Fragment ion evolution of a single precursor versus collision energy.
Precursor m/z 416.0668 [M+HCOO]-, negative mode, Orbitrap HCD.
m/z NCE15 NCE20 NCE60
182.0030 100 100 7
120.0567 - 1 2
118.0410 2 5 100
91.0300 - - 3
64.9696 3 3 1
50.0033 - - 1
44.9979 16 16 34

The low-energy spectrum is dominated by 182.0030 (C6H4N3O2S-), the high-energy spectrum by 118.0410 (C6H4N3-).
Q: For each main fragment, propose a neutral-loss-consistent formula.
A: 182.0030 C6H4N3O2S-, 118.0410 C6H4N3-
Q: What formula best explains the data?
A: C16H13N5O4S
Q: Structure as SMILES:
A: c12cc(N(CC#N)S(=O)(=O)c3ccc4nncn4c3)ccc1OCCO2
Q: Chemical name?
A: N-(CYANOMETHYL)-N-(2,3-DIHYDRO-1,4-BENZODIOXIN-6-YL)-[1,2,4]TRIAZOLO[4,3-A]PYRIDINE-6-SULFONAMIDE
